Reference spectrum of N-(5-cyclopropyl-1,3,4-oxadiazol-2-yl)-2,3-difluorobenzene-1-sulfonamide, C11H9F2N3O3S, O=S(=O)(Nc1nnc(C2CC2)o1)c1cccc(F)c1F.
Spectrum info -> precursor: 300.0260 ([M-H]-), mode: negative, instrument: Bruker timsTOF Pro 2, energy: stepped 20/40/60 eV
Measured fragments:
STRONG, >30%: 113.0208 [C6H3F2-], 176.9828 [C6H3F2O2S-], 213.9855, 216.9887. MEDIUM, 5-30%: 73.0087 [C6H-], 93.0146 [C6H2F-], 150.0234, 153.0271, 280.0193 [C11H7FN3O3S-], 300.0258 [C11H8F2N3O3S-]. WEAK, <5%: 103.9686, 129.0157.
Ion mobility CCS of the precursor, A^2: 161.8
